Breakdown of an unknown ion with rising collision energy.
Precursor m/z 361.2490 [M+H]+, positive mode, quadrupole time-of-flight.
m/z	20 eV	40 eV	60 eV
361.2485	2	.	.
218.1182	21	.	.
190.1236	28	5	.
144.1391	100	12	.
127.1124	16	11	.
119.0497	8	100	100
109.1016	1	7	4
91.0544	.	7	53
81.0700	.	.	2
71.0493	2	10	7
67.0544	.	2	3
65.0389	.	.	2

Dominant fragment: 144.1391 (C8H18NO+) at low energy, 119.0497 (C8H7O+) at high energy.
{"fragments": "218.1182 C13H16NO2+; 190.1236 C12H16NO+; 144.1391 C8H18NO+; 127.1124 C8H15O+; 119.0497 C8H7O+; 91.0544 C7H7+", "formula": "C21H32N2O3", "name": "3-methyl-2-[(4-methylphenyl)formamido]-N-[4-(oxolan-2-yl)butan-2-yl]butanamide", "smiles": "Cc1ccc(C(=O)NC(C(=O)NC(C)CCC2CCCO2)C(C)C)cc1"}
